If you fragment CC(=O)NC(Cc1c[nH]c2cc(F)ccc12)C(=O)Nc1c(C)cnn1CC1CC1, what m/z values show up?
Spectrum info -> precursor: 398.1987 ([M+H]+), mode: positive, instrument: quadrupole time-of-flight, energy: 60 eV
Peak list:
98.0720 68 C4H8N3+
110.0722 22
122.0717 30 C6H8N3+
133.0454 14 C9H6F+
135.0484 15 C8H6FN+
148.0565 51 C9H7FN+
150.0721 88 C9H9FN+
160.0568 52 C10H7FN+
176.0748 12 C10H9FN2+
177.0831 100 C10H10FN2+
188.0511 19 C11H7FNO+
201.0825 12 C12H10FN2+
